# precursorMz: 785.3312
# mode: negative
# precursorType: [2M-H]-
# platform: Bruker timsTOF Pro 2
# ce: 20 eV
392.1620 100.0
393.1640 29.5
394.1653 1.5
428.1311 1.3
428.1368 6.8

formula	C22H23N3O4
fragments	392.1620 C22H22N3O4-
